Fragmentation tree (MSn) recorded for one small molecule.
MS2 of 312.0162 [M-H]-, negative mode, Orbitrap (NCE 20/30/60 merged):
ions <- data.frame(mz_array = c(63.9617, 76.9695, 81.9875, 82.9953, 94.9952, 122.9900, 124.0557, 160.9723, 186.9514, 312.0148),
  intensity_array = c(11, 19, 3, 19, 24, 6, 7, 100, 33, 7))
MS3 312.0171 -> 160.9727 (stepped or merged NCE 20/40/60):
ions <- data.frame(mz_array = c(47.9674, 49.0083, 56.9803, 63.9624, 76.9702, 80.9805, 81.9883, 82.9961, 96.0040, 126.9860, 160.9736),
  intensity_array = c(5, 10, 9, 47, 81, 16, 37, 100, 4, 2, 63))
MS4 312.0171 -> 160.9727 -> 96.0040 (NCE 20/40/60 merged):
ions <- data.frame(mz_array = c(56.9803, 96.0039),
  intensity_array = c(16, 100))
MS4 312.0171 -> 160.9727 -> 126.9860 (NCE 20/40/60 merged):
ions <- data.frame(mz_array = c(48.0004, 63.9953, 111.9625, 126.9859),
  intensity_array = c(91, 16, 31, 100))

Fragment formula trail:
C13H11FNO3S2- -(C8H6FNO)-> C5H5O2S2- -(H2S)-> C5H3O2S-
1. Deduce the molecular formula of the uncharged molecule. C13H12FNO3S2
2. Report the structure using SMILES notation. Cc1ccc(F)cc1NC(=O)CS(=O)(=O)c1cccs1
